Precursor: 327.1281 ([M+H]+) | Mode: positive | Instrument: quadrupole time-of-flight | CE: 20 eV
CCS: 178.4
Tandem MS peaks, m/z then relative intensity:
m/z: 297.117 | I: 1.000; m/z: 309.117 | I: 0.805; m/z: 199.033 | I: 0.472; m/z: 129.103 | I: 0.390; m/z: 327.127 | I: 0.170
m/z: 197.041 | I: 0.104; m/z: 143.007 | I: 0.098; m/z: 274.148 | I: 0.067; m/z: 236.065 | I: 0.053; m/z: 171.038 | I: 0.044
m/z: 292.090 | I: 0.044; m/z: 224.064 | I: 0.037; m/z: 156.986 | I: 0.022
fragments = 309.117 C16H19ClFN2O+; 297.117 C15H19ClFN2O+; 199.033 C10H9ClFO+; 143.007 C7H5ClF+; 129.103 C6H13N2O+
formula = C16H20ClFN2O2
groups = lactam; secondary amine; benzene ring; aryl fluoride; aryl chloride
smiles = CCN1CCC(NC2CCOC2c2ccc(Cl)c(F)c2)C1=O
